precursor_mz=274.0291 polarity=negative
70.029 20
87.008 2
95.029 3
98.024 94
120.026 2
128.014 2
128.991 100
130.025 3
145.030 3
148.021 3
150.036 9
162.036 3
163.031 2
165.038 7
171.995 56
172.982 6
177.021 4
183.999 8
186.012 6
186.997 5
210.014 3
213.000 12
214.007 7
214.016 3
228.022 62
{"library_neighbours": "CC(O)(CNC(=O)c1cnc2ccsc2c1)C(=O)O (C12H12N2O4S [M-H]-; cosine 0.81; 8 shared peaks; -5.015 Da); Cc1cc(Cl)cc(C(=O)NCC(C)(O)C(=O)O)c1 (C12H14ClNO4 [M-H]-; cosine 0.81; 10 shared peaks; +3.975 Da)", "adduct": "[M-H]-", "candidate_formulas": "C11H11ClFNO4 (+1.1 ppm), C7H12F2NO6P (-2.4 ppm), C17H6FNO2 (-6.8 ppm), C8H5N9OS (+9.5 ppm); 41 CHNOPSFCl formulas within 10 ppm", "formula": "C11H11ClFNO4", "precursor_ion": "C11H10ClFNO4-", "fragments": "228.022 C10H8ClFNO2-; 213.000 C9H5ClFNO2-; 183.999 C8H4ClFNO-; 171.995 C10H3ClN-; 150.036 C8H5FNO-; 128.991 C6H3ClF-; 98.024 C4H4NO2-; 70.029 C3H4NO-", "neutral_losses": "CH2O2 (formic acid (or H2O + CO)) to 228.022", "smiles": "CC(O)(CNC(=O)c1ccc(F)c(Cl)c1)C(=O)O", "instrument": "Bruker timsTOF Pro 2", "collision_energy": "40 eV", "ccs": "157.9"}
